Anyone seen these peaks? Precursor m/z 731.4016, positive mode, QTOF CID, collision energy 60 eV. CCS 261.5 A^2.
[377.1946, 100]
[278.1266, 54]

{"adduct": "[2M+Na]+", "neutral_mass": "354.2056", "formula": "C20H26N4O2", "precursor_ion": "C40H52N8NaO4+", "rdbe": "10", "groups": "amide; urea; benzene ring; pyridine; piperidine", "smiles": "CC(C)(C)NC(=O)N1CCC(NC(=O)c2nccc3ccccc23)CC1"}
